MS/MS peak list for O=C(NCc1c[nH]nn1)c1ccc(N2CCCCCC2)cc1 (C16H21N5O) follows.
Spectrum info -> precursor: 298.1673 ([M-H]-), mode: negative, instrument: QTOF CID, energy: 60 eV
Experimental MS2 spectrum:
m/z,intensité
68.0252,100
98.0338,7
147.1374,3
188.0814,3
239.0475,2
241.1330,6
Ion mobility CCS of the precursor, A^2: 190.1
